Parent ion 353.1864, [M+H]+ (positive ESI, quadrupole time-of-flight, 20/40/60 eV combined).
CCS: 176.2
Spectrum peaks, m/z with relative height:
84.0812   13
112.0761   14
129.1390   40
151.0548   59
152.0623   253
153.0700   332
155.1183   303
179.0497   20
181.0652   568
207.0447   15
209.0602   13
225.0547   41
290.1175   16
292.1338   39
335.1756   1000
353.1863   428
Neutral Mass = 352.1787
Fragments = 335.1756 C21H23N2O2+; 225.0547 C14H9O3+; 181.0652 C13H9O+; 155.1183 C8H15N2O+; 153.0700 C12H9+; 152.0623 C12H8+; 151.0548 C12H7+; 129.1390 C7H17N2+
Neutral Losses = H2O (water) to 335.1756
Formula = C21H24N2O3
Groups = carboxylic acid, amide, tertiary amine, benzene ring, pyrrolidine
Smiles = CN(C)CC1CCN(C(=O)c2ccccc2-c2ccccc2C(=O)O)C1
